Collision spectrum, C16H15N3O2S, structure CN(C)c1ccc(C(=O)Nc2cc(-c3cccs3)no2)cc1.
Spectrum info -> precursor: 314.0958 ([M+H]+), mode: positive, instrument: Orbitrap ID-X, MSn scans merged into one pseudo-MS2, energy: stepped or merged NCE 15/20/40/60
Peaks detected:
42.0338 ... 14
65.0385 ... 4
77.0384 ... 17
78.0463 ... 4
79.0541 ... 11
91.0541 ... 10
95.0490 ... 11
104.0494 ... 12
105.0447 ... 3
105.0572 ... 12
120.0809 ... 8
148.0757 ... 100
